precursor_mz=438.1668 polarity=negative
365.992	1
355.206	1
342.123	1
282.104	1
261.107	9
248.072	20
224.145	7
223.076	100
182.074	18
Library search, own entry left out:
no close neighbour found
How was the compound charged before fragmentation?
[M+HCOO]-
Formulas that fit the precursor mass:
C22H23N3O4 (-0.7 ppm), C15H23N9O2S (-2.4 ppm), C13H22F3N9S (+3.8 ppm), C12H24ClF4N7O (+4.8 ppm), C14H27F4N3O3S (-5.9 ppm); 97 CHNOPSFCl formulas within 10 ppm
What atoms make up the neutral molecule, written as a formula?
C22H23N3O4
Resolved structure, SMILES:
Cc1nnc(C2CC(O)CN2C(=O)COc2ccccc2Cc2ccccc2)o1
Any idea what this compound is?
2-(2-benzylphenoxy)-1-[(2R,4R)-4-hydroxy-2-(5-methyl-1,3,4-oxadiazol-2-yl)pyrrolidin-1-yl]ethan-1-one
Instrument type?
Bruker timsTOF Pro 2
Which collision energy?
60 eV
Collision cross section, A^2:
203.3
